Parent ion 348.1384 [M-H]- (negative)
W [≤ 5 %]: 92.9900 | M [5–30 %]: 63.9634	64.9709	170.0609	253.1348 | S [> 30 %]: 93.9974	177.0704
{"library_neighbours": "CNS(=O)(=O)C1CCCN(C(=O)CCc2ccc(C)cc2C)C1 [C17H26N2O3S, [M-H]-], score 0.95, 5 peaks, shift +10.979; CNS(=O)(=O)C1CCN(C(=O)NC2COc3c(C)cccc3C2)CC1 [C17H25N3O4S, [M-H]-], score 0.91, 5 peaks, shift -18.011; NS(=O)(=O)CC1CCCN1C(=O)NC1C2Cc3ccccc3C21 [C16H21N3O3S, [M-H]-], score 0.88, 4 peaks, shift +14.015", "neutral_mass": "349.1460", "formula": "C17H23N3O3S", "fragments": "253.1348 C16H17N2O-; 177.0704 C6H13N2O2S-; 170.0609 C11H8NO-; 93.9974 CH4NO2S-; 92.9900 CH3NO2S-; 64.9709 HO2S-; 63.9634 O2S-", "groups": "amide; sulfonamide; benzene ring; indole; piperidine", "smiles": "CNS(=O)(=O)C1CCCN(C(=O)CCc2ccc3[nH]ccc3c2)C1", "instrument": "Bruker timsTOF Pro 2", "collision_energy": "40 eV", "ccs": "169.9"}
